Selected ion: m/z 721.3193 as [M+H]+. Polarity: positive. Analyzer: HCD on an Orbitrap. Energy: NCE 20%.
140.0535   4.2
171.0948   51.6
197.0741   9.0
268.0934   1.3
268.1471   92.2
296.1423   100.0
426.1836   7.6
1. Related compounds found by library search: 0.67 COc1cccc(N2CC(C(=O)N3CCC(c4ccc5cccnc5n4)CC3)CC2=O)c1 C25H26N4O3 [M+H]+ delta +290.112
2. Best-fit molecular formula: C37H48N6O5S2
3. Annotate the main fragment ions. 296.1423 C14H22N3O2S+, 268.1471 C13H22N3OS+, 197.0741 C9H13N2OS+, 171.0948 C8H15N2S+, 140.0535 C7H10NS+
4. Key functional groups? amide, alcohol, urea, carbamate, benzene ring, thiazole
5. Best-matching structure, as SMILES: c1cccc(CC(NC(=O)OCc2cncs2)C(O)CC(Cc2ccccc2)NC(=O)C(NC(=O)N(C)Cc2csc(C(C)C)n2)C(C)C)c1
6. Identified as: ritonavir
